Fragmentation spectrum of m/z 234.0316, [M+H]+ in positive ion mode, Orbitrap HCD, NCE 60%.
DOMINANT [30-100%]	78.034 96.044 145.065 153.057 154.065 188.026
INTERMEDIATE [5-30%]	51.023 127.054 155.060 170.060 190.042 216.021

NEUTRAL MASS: 233.0244
FORMULA: C12H8ClNO2
SMILES: O=C(O)c1cc(-c2ccccn2)ccc1Cl
NAME: 2-chloro-5-(pyridin-2-yl)benzoic acid
